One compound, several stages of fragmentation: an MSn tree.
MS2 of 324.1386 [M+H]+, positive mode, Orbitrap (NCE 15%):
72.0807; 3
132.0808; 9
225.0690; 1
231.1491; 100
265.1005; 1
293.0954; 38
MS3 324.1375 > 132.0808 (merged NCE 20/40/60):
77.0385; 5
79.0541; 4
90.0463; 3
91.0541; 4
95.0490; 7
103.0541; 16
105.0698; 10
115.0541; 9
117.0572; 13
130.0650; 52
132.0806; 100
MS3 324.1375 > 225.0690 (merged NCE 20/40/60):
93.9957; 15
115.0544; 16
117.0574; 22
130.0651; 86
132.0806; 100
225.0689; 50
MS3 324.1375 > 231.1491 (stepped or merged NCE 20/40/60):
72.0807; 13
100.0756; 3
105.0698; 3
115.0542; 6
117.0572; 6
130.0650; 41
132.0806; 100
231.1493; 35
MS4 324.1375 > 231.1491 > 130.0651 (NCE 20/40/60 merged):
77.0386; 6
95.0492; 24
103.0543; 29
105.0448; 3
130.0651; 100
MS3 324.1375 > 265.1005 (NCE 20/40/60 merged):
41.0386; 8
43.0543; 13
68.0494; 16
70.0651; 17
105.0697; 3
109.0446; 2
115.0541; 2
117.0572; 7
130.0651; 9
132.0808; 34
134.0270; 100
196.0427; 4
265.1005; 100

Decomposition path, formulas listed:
C15H22N3O3S+ -(C6H12N2O3S)-> C9H10N+
C15H22N3O3S+ -(C5H9NO)-> C10H13N2O2S+
C15H22N3O3S+ -(CH3NO2S)-> C14H19N2O+ -(C5H11NO)-> C9H8N+
C15H22N3O3S+ -(C2H5NO)-> C13H17N2O2S+
Determine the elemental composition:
C15H21N3O3S
Structure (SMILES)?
c1ccc2c(c1)CC(C(=O)N1CCCC1)N(S(=O)(=O)NC)C2
